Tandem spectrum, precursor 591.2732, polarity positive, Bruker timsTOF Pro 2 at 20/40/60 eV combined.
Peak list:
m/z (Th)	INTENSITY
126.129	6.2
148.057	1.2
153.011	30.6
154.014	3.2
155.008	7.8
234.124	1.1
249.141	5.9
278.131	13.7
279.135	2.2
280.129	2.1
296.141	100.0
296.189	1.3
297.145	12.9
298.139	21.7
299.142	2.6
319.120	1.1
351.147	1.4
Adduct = [2M+H]+
Neutral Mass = 295.1339
Formula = C16H22ClNO2
Fragments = 296.141 C16H23ClNO2+, 278.131 C16H21ClNO+, 153.011 C8H6ClO+
Smiles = Cc1cc(C(=O)N2CCC(O)CC(C)(C)C2)ccc1Cl
Name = 1-(4-chloro-3-methylbenzoyl)-6,6-dimethylazepan-4-ol
